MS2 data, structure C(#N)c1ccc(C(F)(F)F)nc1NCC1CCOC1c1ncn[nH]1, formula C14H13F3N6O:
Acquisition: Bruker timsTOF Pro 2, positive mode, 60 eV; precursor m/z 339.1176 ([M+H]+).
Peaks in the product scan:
122.0720 999
180.0376 996
153.0267 895
78.0342 589
95.0608 418
126.0158 354
82.0402 277
130.0406 231
